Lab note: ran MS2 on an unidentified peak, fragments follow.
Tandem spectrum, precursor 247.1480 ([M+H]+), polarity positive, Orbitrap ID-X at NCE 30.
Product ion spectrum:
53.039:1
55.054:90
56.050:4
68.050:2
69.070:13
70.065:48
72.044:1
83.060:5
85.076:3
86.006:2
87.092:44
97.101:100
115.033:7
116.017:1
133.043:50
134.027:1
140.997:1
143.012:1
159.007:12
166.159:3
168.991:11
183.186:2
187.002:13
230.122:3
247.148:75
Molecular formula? C11H22N2O2S
Please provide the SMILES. O=S(=O)(CC1CCCCC1)N1CCC(N)C1
Identified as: (3R)-1-cyclohexylmethanesulfonylpyrrolidin-3-amine
